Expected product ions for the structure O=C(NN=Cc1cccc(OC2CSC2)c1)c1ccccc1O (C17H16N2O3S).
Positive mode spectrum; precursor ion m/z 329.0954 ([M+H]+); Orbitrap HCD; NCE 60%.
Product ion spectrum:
44.979   234 [CHS+],
65.038   22 [C5H5+],
73.010   1000 [C3H5S+],
92.025   20 [C6H4O+],
120.044   49 [C7H6NO+],
121.028   278 [C7H5O2+],
137.071   43 [C7H9N2O+],
138.031   20,
146.060   29 [C9H8NO+]
